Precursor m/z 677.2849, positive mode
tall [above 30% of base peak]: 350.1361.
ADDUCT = [2M+Na]+
NEUTRAL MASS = 327.1471
FORMULA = C19H21NO4
FRAGMENTS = 350.1361 C19H21NNaO4+
INSTRUMENT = Bruker timsTOF Pro 2
COLLISION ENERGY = 20 eV
CCS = 253.6
